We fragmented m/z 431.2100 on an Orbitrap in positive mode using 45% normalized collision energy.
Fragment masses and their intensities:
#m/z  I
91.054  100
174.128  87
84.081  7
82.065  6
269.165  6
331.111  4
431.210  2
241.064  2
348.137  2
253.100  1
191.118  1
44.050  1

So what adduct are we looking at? [M+H]+. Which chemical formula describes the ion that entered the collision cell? C22H31N4O3S+. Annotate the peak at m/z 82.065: C5H8N+. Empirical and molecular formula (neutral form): C22H30N4O3S. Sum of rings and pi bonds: 10. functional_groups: lactam, tertiary amine, sulfonamide, benzene ring, piperidine. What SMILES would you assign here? c1c(S(=O)(=O)NC2CCN(Cc3ccccc3)CC2)cc2n1CCCN(CC)C2=O. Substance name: N-(1-BENZYLPIPERIDIN-4-YL)-2-ETHYL-1-OXO-1H,2H,3H,4H,5H-PYRROLO[1,2-A][1,4]DIAZEPINE-8-SULFONAMIDE.
